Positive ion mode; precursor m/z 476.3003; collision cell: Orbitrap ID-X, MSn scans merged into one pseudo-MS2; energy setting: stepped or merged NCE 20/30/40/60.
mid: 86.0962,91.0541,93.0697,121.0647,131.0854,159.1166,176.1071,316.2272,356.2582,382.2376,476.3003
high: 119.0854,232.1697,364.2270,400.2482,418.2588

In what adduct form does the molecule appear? [M+H]+. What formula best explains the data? C27H41NO6. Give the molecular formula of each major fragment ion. 418.2588 C24H36NO5+; 400.2482 C24H34NO4+; 382.2376 C24H32NO3+; 364.2270 C24H30NO2+; 356.2582 C23H34NO2+; 316.2272 C20H30NO2+; 86.0962 C5H12N+. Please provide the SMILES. C1CC(C)=CC2C=C(C)C(C)C3C(CC(C)C)NC(=O)C23OC(=O)CC2OC(C)(C)OC2C1O.
